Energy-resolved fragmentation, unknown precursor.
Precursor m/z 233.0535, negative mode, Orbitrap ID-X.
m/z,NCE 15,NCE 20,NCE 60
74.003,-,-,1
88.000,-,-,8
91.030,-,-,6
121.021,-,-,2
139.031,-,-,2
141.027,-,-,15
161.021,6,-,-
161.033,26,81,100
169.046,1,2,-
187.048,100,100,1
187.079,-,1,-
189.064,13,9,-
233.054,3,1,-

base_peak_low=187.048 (C8H6F3N2-); base_peak_high=161.033 (C6H4F3N2-)
- Which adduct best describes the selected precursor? [M-H]-
- Anyone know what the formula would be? C9H9F3N2O2
- SMILES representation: O=C(O)C1CCCn2cc(C(F)(F)F)nc21
